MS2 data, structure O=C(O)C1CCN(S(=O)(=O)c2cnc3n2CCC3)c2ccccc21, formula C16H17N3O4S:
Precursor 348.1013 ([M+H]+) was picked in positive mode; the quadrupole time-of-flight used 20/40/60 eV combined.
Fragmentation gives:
109.077 (8, C6H9N2+), 115.055 (2, C9H7+), 117.058 (8, C8H7N+), 130.066 (13, C9H8N+), 132.082 (100, C9H10N+), 176.071 (3, C10H10NO2+), 177.079 (53, C10H11NO2+), 302.097 (5, C15H16N3O2S+), 348.102 (65, C16H18N3O4S+)
